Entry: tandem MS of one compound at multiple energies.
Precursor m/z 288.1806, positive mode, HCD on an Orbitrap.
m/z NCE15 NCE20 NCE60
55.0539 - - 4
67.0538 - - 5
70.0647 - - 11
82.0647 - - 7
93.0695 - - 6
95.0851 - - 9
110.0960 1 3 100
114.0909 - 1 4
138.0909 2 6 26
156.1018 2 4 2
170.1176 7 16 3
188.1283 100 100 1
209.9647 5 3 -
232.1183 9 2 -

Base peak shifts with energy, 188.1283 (C9H18NO3+) first, then 110.0960 (C7H12N+) at the top of the ramp.
Question: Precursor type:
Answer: [M+H]+
Question: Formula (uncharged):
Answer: C14H25NO5
Question: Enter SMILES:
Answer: COC(=O)C(C)C(O)C1CCCN1C(=O)OC(C)(C)C
Question: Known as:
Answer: N-Boc-dolaproine-methyl
